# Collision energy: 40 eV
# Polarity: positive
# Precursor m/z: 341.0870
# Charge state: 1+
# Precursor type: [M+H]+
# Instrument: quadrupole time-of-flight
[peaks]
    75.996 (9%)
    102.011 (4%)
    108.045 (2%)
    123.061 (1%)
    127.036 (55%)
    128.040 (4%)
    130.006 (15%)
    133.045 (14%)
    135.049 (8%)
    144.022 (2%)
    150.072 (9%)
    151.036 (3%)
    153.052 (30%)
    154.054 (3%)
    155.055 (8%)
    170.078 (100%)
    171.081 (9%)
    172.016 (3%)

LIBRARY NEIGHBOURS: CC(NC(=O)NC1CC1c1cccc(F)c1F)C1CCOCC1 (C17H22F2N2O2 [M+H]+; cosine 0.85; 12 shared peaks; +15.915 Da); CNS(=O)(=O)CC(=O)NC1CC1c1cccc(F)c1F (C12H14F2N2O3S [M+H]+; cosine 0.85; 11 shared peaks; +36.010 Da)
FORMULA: C16H15ClF2N2O2
PRECURSOR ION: C16H16ClF2N2O2+
SMILES: C1(c2c(F)cccc2F)CC1NC(=O)CCc1c(C)noc1Cl
